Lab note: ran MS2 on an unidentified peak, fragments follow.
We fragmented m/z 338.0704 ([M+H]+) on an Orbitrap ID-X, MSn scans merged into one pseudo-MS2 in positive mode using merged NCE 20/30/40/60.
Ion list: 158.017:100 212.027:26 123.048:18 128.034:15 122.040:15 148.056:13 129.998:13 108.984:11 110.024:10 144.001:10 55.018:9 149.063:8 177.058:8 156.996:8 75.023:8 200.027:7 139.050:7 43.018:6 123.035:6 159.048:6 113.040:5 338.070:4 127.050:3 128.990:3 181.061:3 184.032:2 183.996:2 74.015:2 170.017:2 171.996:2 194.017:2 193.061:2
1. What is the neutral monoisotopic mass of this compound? 337.0629
2. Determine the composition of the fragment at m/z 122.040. C7H5FN+
3. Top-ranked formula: C15H13ClFN3O3
4. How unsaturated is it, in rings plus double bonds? 10
5. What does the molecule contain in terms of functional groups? amide; benzene ring; aryl fluoride; aryl chloride
6. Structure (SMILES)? Cc1cc(C(=O)N2CC(C(=O)Nc3ccc(F)c(Cl)c3)C2)no1
